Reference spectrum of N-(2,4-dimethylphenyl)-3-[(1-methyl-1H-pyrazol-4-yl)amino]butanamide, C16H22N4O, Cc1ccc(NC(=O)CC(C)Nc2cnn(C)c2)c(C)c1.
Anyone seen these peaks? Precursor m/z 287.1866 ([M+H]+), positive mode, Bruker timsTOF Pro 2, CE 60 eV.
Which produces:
pk 82.053 28,
pk 83.061 59,
pk 95.061 40,
pk 97.077 40,
pk 106.066 28,
pk 107.074 100,
pk 122.097 29,
pk 124.088 95
